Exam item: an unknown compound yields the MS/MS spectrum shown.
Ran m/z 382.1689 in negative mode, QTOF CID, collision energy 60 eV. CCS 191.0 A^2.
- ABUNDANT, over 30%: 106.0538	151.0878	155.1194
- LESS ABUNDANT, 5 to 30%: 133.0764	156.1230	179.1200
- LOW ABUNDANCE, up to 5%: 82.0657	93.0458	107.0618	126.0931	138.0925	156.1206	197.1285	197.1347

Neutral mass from [M-H]-: 382.1689 + 1.0073 = 383.1762 Da.
64 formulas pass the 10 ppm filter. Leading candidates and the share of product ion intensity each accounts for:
C20H22FN5O2 +1.1 ppm, 98%
C17H23F2N5O3 -1.9 ppm, 98%
C15H23ClFN9 +3.3 ppm, 98%
Fragments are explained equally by C20H22FN5O2 and C17H23F2N5O3; identified formula C20H22FN5O2 (+1.1 ppm, RDBE 12).
So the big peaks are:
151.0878 C8H11N2O-, loss of C12H10FN3O
133.0764 C8H9N2-, loss of C12H12FN3O2
93.0458 C5H5N2-, loss of C15H16FN3O2
Matched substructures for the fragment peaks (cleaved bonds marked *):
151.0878 *C1CCCOC1c1cn[nH]c1
This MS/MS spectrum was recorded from Cc1c(C(=O)NCC2CCCOC2c2cn[nH]c2)cnn1-c1ccc(F)cc1, which has the formula C20H22FN5O2.
